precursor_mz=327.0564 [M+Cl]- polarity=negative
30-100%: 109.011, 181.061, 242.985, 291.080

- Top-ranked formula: C14H16N2O3S
- What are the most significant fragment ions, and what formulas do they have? 291.080 C14H15N2O3S-; 181.061 C8H9N2O3-; 109.011 C6H5S-
- Report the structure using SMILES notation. c1ccc(SCCC(=O)NC2CCC(=O)NC2=O)cc1
- Which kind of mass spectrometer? Orbitrap ID-X
- Energy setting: NCE 15
